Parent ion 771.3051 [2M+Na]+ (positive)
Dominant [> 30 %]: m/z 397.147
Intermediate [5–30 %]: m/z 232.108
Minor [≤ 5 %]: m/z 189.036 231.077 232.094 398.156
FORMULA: C18H22N4O5
FRAGMENTS: 232.108 C12H14N3O2+; 231.077 C12H11N2O3+
SMILES: Cc1cc(O)cc(=O)n1CC(=O)N1CCOC(C)C1c1nc(C2CC2)no1
INSTRUMENT: Bruker timsTOF Pro 2
COLLISION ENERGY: 60 eV
CCS: 267.6
